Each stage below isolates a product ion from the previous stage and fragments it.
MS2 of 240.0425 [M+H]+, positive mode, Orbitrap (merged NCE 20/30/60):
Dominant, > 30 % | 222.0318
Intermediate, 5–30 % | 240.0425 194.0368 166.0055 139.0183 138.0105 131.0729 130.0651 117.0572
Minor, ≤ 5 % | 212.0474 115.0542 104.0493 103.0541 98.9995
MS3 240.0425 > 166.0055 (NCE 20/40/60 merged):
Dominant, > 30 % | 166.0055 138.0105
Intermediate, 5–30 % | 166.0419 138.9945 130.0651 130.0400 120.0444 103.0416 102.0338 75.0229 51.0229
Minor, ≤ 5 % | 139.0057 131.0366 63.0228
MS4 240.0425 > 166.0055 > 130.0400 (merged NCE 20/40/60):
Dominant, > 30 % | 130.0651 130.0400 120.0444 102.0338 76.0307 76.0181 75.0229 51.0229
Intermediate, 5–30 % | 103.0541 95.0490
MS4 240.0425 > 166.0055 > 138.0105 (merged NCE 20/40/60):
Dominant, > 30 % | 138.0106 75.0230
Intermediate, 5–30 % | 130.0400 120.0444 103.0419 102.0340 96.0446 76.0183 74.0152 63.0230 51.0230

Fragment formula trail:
C11H11ClNO3+ -(C3H6O2)-> C8H5ClNO+ -(CO)-> C7H5ClN+
1. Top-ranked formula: C11H10ClNO3
2. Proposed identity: 2-CHLORO-5-(2-OXOPYRROLIDIN-1-YL)BENZOIC ACID
3. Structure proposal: C1CC(=O)N(c2ccc(Cl)c(C(=O)O)c2)C1
